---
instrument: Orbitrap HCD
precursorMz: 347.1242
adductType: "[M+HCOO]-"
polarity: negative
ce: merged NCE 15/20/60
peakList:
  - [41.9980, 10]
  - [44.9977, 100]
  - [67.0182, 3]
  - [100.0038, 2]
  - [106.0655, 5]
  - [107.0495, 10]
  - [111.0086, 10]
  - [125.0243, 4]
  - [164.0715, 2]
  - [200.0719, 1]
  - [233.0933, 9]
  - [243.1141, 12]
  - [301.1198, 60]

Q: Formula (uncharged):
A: C16H18N2O4
Q: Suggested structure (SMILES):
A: Cc1ccc(OCC(=O)NCCNC(=O)c2ccco2)cc1
Q: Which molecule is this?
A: N-(2-{[2-(4-methylphenoxy)acetyl]amino}ethyl)-2-furamide
